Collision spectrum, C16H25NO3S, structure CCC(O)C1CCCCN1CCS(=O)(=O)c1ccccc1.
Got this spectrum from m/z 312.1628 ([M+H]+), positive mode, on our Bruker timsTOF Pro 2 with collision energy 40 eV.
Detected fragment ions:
82.066 = 6 (C5H8N+)
84.081 = 10 (C5H10N+)
96.081 = 16 (C6H10N+)
97.089 = 35 (C6H11N+)
98.096 = 11 (C6H12N+)
110.097 = 27 (C7H12N+)
124.113 = 20 (C8H14N+)
125.120 = 20 (C8H15N+)
138.128 = 100 (C9H16N+)
141.001 = 6 (C6H5O2S+)
152.144 = 37 (C10H18N+)
156.139 = 22 (C9H18NO+)
170.155 = 5 (C10H20NO+)
198.059 = 7 (C9H12NO2S+)
252.106 = 20 (C13H18NO2S+)
294.153 = 29 (C16H24NO2S+)
Ion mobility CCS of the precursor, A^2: 168.4
